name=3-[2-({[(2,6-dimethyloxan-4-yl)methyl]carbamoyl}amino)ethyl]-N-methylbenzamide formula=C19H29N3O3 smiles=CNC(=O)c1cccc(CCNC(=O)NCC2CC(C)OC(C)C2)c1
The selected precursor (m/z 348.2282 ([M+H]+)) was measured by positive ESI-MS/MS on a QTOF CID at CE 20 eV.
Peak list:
Major (above 30% of base peak): 179.118 [C10H15N2O+]
Moderate (5-30%): 144.139 [C8H18NO+],148.076 [C9H10NO+],162.092 [C10H12NO+],205.098 [C11H13N2O2+],330.219 [C19H28N3O2+],348.229 [C19H30N3O3+]
